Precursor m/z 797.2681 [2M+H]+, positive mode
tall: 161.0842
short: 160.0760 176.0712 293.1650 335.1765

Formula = C21H22N2O4S
Smiles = CC(=O)N1CCCc2ccc(S(=O)(=O)Nc3ccc4oc(C)c(C)c4c3)cc21
Instrument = Bruker timsTOF Pro 2
Collision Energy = 60 eV
Ccs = 268.9
